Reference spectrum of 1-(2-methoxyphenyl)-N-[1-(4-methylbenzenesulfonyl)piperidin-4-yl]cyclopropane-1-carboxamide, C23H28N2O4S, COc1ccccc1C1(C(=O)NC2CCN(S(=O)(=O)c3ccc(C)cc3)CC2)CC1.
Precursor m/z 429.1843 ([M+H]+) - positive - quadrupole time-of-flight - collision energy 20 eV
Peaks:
429.1853  999
175.0765  893
147.0813  965
119.0864  27
91.0549  62
